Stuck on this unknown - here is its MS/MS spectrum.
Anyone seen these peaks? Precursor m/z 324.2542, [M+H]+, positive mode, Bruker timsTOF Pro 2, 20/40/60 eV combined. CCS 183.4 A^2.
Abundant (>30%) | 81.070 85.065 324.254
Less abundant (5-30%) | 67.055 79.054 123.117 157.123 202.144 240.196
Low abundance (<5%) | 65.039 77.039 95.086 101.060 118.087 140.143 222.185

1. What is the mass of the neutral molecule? 323.2460
2. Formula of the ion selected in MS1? C19H34NO3+
3. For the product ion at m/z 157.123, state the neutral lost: C10H17NO
4. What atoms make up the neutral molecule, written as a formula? C19H33NO3
5. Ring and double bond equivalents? 4
6. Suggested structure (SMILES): CC(C)C(OCC1CCCO1)C(=O)NC(C)C1CC2CCC1C2
